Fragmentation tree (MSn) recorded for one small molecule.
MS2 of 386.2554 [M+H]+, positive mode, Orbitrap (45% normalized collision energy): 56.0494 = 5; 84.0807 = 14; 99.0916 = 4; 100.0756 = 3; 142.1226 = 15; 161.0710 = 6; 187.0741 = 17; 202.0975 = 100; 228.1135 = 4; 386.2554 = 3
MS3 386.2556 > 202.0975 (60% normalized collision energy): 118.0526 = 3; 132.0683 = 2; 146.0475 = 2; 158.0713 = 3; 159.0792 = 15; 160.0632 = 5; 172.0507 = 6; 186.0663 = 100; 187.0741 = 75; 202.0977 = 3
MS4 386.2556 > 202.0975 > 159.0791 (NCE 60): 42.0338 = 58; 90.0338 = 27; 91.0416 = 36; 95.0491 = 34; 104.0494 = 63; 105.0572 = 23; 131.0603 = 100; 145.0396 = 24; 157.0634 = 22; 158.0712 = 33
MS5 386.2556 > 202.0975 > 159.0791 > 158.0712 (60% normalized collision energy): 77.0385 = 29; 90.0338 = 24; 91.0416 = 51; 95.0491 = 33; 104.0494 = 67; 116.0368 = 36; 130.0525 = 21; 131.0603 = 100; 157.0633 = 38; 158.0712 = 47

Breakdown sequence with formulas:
C21H32N5O2+ -(C10H20N2O)-> C11H12N3O+ -(C2H3O)-> C9H9N3+ -(H)-> C9H8N3+
{"formula": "C21H31N5O2", "smiles": "COc1cccc2ncnc(N3CCN(CC4CN(C(C)C)CCO4)CC3)c12", "name": "5-methoxy-4-(4-{[4-(propan-2-yl)morpholin-2-yl]methyl}piperazin-1-yl)quinazoline"}
